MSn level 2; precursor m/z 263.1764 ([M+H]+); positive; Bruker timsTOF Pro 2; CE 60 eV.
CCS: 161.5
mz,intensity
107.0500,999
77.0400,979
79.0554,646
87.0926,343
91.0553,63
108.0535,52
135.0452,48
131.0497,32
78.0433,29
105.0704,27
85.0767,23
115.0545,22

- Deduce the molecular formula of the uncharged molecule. C15H22N2O2
- Identify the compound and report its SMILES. CC(C)Oc1ccccc1CC(=O)N1CCNCC1
